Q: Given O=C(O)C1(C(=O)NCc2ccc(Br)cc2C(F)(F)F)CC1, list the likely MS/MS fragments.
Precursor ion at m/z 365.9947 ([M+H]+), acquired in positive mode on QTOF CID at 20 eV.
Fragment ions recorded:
strong (>30%): 236.953 347.985 365.995
medium (5-30%): 97.029 113.024 213.967 345.988
